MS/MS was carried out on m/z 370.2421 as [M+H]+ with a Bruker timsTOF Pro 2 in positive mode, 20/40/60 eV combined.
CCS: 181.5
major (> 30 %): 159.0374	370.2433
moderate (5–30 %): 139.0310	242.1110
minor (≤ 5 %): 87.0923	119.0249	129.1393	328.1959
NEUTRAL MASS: 369.2340
PRECURSOR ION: C18H30F2N5O+
FRAGMENTS: 242.1110 C11H14F2N3O+; 159.0374 C6H5F2N2O+; 139.0310 C6H4FN2O+
FORMULA: C18H29F2N5O
RDBE: 6
GROUPS: amide; tertiary amine; piperidine; piperazine; pyrazole
SMILES: CC(C)N1CCN(C2CCN(C(=O)c3ccnn3CC(F)F)CC2)CC1
